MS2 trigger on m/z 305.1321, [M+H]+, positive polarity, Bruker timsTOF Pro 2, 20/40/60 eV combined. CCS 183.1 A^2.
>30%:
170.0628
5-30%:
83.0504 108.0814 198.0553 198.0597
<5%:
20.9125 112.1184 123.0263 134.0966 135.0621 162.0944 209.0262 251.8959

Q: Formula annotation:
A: C16H20N2O2S
Q: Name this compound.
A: 3-cyclobutanecarbonyl-N-(2-methylphenyl)-1,3-thiazolidine-4-carboxamide
Q: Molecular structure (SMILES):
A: C1CCC1C(=O)N1CSCC1C(=O)Nc1ccccc1C
